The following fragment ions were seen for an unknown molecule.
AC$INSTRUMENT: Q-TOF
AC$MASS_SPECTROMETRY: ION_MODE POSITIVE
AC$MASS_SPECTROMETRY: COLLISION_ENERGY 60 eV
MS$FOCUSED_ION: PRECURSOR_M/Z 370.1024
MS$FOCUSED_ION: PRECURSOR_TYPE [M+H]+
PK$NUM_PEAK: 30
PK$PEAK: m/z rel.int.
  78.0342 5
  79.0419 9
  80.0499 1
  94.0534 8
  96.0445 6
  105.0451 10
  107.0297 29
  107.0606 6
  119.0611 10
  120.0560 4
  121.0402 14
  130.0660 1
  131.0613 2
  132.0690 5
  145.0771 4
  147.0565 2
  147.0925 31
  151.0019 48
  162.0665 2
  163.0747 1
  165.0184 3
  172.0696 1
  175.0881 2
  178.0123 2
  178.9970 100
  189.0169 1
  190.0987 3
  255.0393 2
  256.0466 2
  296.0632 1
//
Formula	C19H16FN3O2S
Smiles	O=C(NC1CCCN(c2cccnc2)C1=O)c1cc2cc(F)ccc2s1
